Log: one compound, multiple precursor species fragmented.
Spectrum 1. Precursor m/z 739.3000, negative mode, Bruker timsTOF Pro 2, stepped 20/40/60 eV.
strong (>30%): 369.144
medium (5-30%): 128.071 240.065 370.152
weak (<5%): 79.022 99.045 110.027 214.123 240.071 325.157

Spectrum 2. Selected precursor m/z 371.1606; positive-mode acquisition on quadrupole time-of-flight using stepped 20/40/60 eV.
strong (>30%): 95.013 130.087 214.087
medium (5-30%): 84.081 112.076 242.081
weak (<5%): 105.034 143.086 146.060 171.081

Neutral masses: 370.1536 from 739.3000 as [2M-H]-; 370.1533 from 371.1606 as [M+H]+.
formula	C20H22N2O5
fragments	from the [2M-H]- precursor, 369.144 C20H21N2O5-, 325.157 C19H21N2O3-, 240.065 C14H10NO3-, 128.071 C6H10NO2-
smiles	O=C(NC(Cc1ccccc1)C(=O)N1CCCC(C(=O)O)C1)c1ccco1
